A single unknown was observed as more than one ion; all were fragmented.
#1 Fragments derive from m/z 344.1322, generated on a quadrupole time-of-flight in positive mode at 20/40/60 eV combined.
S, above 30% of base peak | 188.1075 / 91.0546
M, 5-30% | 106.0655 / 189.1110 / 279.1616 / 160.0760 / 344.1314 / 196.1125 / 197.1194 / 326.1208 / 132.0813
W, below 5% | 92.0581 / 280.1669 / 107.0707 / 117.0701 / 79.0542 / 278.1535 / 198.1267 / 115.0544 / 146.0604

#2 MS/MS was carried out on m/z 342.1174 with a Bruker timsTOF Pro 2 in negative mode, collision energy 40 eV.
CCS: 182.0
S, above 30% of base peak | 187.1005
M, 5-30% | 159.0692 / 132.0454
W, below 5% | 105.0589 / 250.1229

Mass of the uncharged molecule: 343.1249 from 344.1322 as [M+H]+; 343.1247 from 342.1174 as [M-H]-.
formula	C19H21NO3S
fragments	from the [M-H]- precursor, 187.1005 C12H13NO-; 159.0692 C10H9NO-; 132.0454 C8H6NO-
smiles	O=C(Nc1cccc(CS(=O)(=O)Cc2ccccc2)c1)C1CCC1
